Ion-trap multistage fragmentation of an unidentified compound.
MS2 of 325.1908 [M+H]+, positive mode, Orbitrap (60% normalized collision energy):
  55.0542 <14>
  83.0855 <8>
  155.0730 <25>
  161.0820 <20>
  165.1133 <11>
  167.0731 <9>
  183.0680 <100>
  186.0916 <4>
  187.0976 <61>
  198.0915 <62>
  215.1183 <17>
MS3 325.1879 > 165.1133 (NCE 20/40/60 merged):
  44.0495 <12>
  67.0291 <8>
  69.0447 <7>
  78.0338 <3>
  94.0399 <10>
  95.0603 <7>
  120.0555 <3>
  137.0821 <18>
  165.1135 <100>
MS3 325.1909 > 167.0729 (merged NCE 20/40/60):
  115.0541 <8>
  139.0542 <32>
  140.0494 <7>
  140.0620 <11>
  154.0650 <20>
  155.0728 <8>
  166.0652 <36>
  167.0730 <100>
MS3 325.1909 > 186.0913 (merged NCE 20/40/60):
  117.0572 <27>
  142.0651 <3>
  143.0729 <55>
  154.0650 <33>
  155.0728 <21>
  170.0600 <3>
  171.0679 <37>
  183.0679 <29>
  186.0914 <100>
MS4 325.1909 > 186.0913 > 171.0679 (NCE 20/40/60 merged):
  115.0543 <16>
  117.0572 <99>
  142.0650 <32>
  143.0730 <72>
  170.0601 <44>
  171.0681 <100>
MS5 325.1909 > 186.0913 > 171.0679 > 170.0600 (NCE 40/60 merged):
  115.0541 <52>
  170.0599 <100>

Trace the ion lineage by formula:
C20H25N2O2+ -(C8H16NO2)-> C12H9N+
C20H25N2O2+ -(C8H13NO)-> C12H12NO+ -(CH3)-> C11H9NO+ -(H)-> C11H8NO+
Which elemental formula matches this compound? C20H24N2O2. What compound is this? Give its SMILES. COc1ccc(-c2ncccc2CNC(=O)CC2CCCC2)cc1. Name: 2-CYCLOPENTYL-N-{[2-(4-METHOXYPHENYL)PYRIDIN-3-YL]METHYL}ACETAMIDE.
